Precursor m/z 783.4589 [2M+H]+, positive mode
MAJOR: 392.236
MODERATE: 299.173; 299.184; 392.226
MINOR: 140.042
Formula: C24H29N3O2
Instrument: Bruker timsTOF Pro 2
Collision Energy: 40 eV
Ccs: 286.4
